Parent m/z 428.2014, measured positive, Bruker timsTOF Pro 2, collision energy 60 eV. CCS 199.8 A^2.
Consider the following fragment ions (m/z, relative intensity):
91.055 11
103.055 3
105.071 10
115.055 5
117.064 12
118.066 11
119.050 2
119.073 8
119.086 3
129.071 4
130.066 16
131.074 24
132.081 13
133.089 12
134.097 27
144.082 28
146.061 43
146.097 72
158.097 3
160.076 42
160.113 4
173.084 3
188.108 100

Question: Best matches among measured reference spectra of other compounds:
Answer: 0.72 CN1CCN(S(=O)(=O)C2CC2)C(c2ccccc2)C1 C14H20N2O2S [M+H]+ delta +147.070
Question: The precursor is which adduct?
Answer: [M+H]+
Question: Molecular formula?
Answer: C23H29N3O3S
Question: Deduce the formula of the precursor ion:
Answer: C23H30N3O3S+
Question: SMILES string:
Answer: CC(=O)N1CCC(C)c2ccc(S(=O)(=O)N3CCN(C)CC3c3ccccc3)cc21
